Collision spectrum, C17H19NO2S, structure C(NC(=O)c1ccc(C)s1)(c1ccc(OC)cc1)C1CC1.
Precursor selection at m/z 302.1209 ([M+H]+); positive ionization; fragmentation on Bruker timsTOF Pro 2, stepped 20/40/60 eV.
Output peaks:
73.0660 4
97.0109 5 C5H5S+
125.0067 100 C6H5OS+
131.0493 4 C9H7O+
161.0981 15
